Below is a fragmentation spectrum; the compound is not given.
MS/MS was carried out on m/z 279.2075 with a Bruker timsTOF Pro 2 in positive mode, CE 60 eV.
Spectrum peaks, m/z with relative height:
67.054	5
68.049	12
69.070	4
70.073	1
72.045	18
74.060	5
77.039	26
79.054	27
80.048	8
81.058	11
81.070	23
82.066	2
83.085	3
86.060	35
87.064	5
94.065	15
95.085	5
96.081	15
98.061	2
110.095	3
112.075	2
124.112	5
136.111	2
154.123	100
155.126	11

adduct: [M+H]+
neutral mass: 278.1994
fragments: 154.123 C9H16NO+, 96.081 C6H10N+, 94.065 C6H8N+, 86.060 C4H8NO+, 81.070 C6H9+, 79.054 C6H7+, 77.039 C6H5+, 72.045 C3H6NO+
formula: C16H26N2O2
smiles: o1c(C(C)(C)C)cnc1CN1CCOC2CCCCC21
